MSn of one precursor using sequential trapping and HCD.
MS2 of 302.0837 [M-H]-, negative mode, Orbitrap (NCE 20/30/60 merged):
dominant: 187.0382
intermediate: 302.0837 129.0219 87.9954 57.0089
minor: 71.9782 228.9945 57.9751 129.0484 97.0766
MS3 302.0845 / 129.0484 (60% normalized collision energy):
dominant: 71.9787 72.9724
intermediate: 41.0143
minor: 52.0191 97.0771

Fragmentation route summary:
C11H17ClN5OS-, minus C6H8ClN3O gives C5H9N2S-
Q: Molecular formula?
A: C11H18ClN5OS
Q: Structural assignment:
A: CCCCNC(=S)NNC(=O)c1c(Cl)c(C)nn1C
